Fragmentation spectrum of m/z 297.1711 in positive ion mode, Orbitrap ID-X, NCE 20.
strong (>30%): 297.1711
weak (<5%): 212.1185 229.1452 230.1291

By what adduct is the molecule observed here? [M+H]+
Formulas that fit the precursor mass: C17H20N4O (+0.4 ppm), C14H21FN4O2 (-3.5 ppm), C12H20F4N4 (+4.8 ppm); 9 CHNOPSFCl formulas within 5 ppm
Which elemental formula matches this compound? C17H20N4O
Does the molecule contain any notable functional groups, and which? amide, benzene ring
SMILES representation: C1CC1C(=O)NC1CCc2nnc(Cc3ccccc3)n2C1
